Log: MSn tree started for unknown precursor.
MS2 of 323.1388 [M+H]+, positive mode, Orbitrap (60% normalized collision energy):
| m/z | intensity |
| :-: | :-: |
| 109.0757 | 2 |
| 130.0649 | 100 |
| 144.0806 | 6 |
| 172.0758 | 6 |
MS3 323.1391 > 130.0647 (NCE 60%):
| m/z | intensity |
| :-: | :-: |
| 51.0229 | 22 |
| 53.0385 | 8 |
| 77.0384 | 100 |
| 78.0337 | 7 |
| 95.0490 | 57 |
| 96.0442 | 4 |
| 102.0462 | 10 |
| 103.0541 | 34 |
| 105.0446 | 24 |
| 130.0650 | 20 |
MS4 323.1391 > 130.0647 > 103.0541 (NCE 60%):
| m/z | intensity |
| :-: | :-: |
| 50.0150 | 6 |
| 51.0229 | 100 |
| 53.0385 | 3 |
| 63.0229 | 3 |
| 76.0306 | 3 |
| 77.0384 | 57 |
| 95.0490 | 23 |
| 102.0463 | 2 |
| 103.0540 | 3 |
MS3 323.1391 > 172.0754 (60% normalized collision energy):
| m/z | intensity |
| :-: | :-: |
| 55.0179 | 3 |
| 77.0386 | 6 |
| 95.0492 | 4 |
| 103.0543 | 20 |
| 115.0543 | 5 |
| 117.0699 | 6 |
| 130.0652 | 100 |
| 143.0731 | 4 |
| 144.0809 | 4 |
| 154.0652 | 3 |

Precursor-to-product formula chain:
C19H19N2O3+ -(C10H11NO3)-> C9H8N+ -(CHN)-> C8H7+
C19H19N2O3+ -(C8H9NO2)-> C11H10NO+
{"formula": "C19H18N2O3", "name": "METHYL 3-[3-(1H-INDOL-4-YL)PROPANAMIDO]BENZOATE", "smiles": "COC(=O)c1cccc(NC(=O)CCc2cccc3[nH]ccc23)c1"}
